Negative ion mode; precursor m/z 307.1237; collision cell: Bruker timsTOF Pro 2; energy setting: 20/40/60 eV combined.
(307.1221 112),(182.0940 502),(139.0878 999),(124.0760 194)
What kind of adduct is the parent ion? [M-H]-. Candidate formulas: C14H26ClO3P (+0.5 ppm), C14H20N4O2S (+0.9 ppm), C9H20F4N4OS (+5.1 ppm), C16H21ClN2O2 (+5.9 ppm); 33 CHNOPSFCl formulas within 10 ppm. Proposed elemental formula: C14H20N4O2S. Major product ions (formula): 182.0940 C8H12N3O2-; 139.0878 C7H11N2O-; 124.0760 C7H10NO-. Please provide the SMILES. CC(CNC(=O)Nc1cc(C(C)(C)C)on1)c1nccs1. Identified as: 3-(5-tert-butyl-1,2-oxazol-3-yl)-1-[2-(1,3-thiazol-2-yl)propyl]urea.
